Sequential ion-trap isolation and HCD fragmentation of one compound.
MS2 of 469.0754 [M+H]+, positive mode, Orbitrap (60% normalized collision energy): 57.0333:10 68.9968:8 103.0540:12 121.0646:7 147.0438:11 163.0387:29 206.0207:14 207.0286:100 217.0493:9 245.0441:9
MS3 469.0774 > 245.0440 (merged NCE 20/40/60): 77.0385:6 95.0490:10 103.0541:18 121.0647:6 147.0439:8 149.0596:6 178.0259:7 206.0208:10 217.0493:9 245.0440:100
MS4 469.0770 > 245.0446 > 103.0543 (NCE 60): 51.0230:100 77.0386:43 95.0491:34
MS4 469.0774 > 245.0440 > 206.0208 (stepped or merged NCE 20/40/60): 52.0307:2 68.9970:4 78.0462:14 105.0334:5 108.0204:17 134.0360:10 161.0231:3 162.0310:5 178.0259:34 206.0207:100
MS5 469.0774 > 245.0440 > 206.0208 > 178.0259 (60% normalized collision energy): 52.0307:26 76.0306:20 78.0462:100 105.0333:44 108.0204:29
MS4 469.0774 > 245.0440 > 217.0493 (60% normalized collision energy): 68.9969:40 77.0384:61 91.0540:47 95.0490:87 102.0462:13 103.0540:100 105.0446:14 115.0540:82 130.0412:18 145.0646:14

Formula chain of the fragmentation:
C23H17O11+ -(C10H8O6)-> C13H9O5+ -(C5H2O5)-> C8H7+
C23H17O11+ -(C10H8O6)-> C13H9O5+ -(C3H3)-> C10H6O5+ -(CO)-> C9H6O4+
C23H17O11+ -(C10H8O6)-> C13H9O5+ -(CO)-> C12H9O4+
{"formula": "C23H16O11", "name": "cromolyn", "smiles": "O=C(O)c1cc(=O)c2c(OCC(O)COc3cccc4oc(C(=O)O)cc(=O)c34)cccc2o1"}
